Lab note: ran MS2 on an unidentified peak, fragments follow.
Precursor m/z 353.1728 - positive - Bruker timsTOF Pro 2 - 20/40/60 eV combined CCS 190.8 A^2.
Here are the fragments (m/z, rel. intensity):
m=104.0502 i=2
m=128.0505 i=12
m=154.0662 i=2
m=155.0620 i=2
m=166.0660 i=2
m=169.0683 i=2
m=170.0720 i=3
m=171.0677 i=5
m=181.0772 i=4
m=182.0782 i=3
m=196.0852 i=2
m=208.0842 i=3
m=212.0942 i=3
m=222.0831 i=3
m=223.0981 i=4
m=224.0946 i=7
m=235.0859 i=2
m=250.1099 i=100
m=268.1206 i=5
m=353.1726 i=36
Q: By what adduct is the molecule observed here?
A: [M+H]+
Q: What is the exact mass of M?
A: 352.1648
Q: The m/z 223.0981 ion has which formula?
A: C13H11N4+
Q: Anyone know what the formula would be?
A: C18H20N6O2
Q: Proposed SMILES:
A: CC(C)NC(=O)OC1CN(c2cc(-c3ccccc3)nc3ncnn23)C1
